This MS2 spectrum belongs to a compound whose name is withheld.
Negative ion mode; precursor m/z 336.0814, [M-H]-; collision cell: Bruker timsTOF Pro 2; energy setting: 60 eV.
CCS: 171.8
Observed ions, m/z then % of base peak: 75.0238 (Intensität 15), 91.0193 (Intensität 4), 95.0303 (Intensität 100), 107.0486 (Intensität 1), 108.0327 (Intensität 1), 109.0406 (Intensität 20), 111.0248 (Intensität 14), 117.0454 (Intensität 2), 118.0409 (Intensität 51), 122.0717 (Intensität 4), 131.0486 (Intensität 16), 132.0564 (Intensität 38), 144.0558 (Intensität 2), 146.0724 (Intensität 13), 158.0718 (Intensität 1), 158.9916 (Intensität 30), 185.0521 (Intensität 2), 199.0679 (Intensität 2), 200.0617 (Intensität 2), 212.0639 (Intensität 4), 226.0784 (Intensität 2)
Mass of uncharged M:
337.0896
Formula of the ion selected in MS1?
C15H15FN3O3S-
Product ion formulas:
158.9916 C6H4FO2S-; 146.0724 C8H8N3-; 132.0564 C7H6N3-; 122.0717 C6H8N3-; 118.0409 C6H4N3-; 95.0303 C6H4F-; 75.0238 C6H3-
The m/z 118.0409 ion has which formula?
C6H4N3-
Precursor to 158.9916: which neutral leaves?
C9H11N3O
Molecular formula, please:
C15H16FN3O3S
Equivalents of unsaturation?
9
Moieties:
aniline nitrogen; sulfonamide; benzene ring; pyridine; morpholine; aryl fluoride
Propose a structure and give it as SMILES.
O=S(=O)(Nc1cccnc1N1CCOCC1)c1cccc(F)c1
